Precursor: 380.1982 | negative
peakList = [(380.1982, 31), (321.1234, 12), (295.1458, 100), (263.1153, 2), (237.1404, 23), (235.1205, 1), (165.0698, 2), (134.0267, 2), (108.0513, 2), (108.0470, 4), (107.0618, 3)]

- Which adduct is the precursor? [M-H]-
- Formula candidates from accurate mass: C22H27N3O3 (+0.6 ppm), C18H31F3NO2P (+2.7 ppm), C21H32ClNO3 (-4.2 ppm), C16H29F2N3O5 (-5.4 ppm), C12H28ClF4N7 (+6.3 ppm); 50 CHNOPSFCl formulas within 10 ppm
- Top-ranked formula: C22H27N3O3
- SMILES: CCCNC(=O)Nc1cccc(OCC(=O)NC2CCCc3ccccc32)c1
- Compound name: 2-{3-[(propylcarbamoyl)amino]phenoxy}-N-(1,2,3,4-tetrahydronaphthalen-1-yl)acetamide
- MS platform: Bruker timsTOF Pro 2
- Energy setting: 20 eV
- CCS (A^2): 192.1
